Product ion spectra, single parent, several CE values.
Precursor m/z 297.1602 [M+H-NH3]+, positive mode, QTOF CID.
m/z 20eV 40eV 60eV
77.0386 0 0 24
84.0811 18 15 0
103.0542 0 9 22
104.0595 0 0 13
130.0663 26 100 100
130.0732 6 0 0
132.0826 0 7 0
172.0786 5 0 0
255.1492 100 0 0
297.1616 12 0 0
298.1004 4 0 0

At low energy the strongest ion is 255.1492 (C16H19N2O+), but at high energy 130.0663 (C9H8N+) outgrows it.
1. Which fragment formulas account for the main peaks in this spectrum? 255.1492 C16H19N2O+, 130.0663 C9H8N+, 84.0811 C5H10N+, 77.0386 C6H5+
2. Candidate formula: C18H23N3O2
3. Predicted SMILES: NC(=O)CC1CCCCN1C(=O)CCn1ccc2ccccc21
